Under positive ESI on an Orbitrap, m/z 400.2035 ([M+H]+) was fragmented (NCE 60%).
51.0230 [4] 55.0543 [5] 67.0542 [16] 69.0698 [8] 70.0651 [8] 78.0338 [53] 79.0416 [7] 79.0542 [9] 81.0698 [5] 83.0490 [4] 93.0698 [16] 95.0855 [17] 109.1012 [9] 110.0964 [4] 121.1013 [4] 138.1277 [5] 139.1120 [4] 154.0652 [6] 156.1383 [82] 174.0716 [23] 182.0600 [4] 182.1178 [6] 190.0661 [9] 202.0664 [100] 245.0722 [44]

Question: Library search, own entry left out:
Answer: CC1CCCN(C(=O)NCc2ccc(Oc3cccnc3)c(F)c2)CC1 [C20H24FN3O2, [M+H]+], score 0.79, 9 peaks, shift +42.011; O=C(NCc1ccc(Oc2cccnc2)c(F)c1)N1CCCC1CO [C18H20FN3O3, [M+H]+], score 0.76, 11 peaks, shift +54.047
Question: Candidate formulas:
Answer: C14H28ClF2N7O2 (+0.3 ppm), C22H26FN3O3 (+1.0 ppm), C14H25N9O5 (-4.1 ppm); 39 CHNOPSFCl formulas within 5 ppm
Question: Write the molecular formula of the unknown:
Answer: C22H26FN3O3
Question: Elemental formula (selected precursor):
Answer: C22H27FN3O3+
Question: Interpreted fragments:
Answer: 245.0722 C13H10FN2O2+, 202.0664 C12H9FNO+, 174.0716 C11H9FN+, 156.1383 C9H18NO+, 78.0338 C5H4N+
Question: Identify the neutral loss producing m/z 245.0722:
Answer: C9H17NO
Question: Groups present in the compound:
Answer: urea; benzene ring; pyridine; pyrrolidine; aryl fluoride
Question: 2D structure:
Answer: O=C(NCc1ccc(Oc2cccnc2)c(F)c1)N1CCC(C2CCOCC2)C1
